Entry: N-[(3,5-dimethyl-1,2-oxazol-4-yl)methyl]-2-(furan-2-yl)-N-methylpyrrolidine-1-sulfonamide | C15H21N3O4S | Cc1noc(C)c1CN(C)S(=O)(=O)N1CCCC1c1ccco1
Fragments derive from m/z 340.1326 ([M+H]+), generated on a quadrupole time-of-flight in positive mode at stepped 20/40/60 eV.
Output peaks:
68.051 (26), 70.066 (20), 81.034 (45), 82.066 (11), 93.070 (9), 94.030 (16), 103.056 (11), 108.011 (8), 110.061 (100), 112.076 (9), 117.025 (16), 121.066 (16), 136.076 (83), 150.092 (27), 163.055 (64), 179.119 (11), 243.081 (56), 272.107 (35), 340.134 (36)
